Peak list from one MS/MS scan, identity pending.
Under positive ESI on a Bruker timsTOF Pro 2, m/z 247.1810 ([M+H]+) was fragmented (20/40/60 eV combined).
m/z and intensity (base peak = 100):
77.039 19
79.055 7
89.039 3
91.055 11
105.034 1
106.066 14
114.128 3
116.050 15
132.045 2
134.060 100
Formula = C15H22N2O
Smiles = CNc1ccccc1C(=O)N1CCC(C)CC1C
